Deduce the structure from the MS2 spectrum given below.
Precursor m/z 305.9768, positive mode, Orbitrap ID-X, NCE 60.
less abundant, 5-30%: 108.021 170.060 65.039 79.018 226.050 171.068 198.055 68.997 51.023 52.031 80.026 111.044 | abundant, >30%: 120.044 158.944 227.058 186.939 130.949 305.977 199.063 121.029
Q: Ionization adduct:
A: [M+H]+
Q: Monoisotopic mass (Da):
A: 304.9688
Q: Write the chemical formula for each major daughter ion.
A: 227.058 C13H9NO3+; 226.050 C13H8NO3+; 199.063 C12H9NO2+; 198.055 C12H8NO2+; 65.039 C5H5+
Q: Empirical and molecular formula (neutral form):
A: C13H8BrNO3
Q: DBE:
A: 10
Q: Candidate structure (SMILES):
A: Oc1ccc(-c2nc3cc(O)cc(Br)c3o2)cc1
